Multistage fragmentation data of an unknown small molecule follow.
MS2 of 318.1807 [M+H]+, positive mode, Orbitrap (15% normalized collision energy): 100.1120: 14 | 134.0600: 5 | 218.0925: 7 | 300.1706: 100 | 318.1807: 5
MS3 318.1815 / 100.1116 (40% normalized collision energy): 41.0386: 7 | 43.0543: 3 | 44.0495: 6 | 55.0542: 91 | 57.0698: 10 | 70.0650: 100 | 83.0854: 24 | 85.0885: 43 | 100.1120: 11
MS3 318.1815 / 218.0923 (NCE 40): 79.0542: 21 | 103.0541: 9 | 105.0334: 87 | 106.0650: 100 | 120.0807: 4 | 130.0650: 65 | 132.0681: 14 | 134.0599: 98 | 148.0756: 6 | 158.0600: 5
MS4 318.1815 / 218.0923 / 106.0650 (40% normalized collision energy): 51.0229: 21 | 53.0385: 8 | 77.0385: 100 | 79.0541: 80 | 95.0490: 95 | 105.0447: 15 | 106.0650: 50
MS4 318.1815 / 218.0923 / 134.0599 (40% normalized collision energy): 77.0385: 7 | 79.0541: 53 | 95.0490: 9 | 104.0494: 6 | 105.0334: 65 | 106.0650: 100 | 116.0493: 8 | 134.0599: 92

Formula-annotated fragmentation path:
C17H24N3O3+, minus C11H10N2O3 gives C6H14N+
C17H24N3O3+, minus C6H12O gives C11H12N3O2+, minus C4H4N2O2 gives C7H8N+
FORMULA	C17H23N3O3
SMILES	c1(-c2onc(C)c2NC(=O)NC(C)(C)C(C)(C)O)ccccc1
